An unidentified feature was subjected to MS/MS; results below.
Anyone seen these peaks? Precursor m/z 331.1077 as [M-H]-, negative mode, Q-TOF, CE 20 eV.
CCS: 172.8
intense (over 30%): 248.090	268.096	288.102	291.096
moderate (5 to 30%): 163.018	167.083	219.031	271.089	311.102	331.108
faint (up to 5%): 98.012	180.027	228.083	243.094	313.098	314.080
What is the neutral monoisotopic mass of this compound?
332.1148
Looking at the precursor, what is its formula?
C15H15F4N2O2-
Major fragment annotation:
311.102 C15H14F3N2O2-, 291.096 C15H13F2N2O2-, 288.102 C14H14F4NO-, 271.089 C15H12FN2O2-, 268.096 C14H13F3NO-, 219.031 C9H5F4NO-, 167.083 C8H11N2O2-, 163.018 C7H3F4-
Composition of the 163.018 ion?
C7H3F4-
What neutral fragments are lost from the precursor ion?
FH (hydrogen fluoride) to 311.102; CHNO (isocyanic acid) to 288.102
Empirical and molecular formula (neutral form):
C15H16F4N2O2
RDBE:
7
Which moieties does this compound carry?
amide, benzene ring, trifluoromethyl, aryl fluoride
Can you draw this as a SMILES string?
C(F)(F)(F)c1cc(C(=O)N(CC(N)=O)C2CCCC2)ccc1F
